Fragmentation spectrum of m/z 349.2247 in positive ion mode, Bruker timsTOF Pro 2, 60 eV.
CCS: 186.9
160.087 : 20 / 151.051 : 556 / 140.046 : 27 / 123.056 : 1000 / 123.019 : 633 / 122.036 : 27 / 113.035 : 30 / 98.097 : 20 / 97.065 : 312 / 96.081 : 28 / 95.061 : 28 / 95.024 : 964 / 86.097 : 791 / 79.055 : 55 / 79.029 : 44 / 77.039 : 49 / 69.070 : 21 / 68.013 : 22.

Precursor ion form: [M+H]+
Enter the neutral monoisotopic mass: 348.2161
Formulas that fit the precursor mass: C11H28N10OS (+1.7 ppm), C18H28N4O3 (+3.7 ppm), C18H28F4N2 (-4.1 ppm); 20 CHNOPSFCl formulas within 10 ppm
Anyone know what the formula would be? C18H28N4O3
Product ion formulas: 123.056 C6H7N2O+; 95.024 C4H3N2O+; 86.097 C5H12N+
Sum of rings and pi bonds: 7
Report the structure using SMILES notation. CCOc1cnc(C(=O)NCC2(N3CCCCC3)CCOCC2)cn1
